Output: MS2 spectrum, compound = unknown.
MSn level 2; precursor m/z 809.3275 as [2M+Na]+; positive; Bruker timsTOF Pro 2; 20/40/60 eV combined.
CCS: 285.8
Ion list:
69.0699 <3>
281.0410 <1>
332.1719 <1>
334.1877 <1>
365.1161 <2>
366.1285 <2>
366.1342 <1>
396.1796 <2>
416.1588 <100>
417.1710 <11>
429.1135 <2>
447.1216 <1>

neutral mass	393.1689
precursor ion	C44H46N6NaO8+
fragments	416.1588 C22H23N3NaO4+
formula	C22H23N3O4
rdbe	13
groups	ester, amide, benzene ring, furan, pyrazole
smiles	c1(C(=O)N(Cc2ccco2)C2CC2)ccc(-n2ncc(C(=O)OCC)c2C)cc1
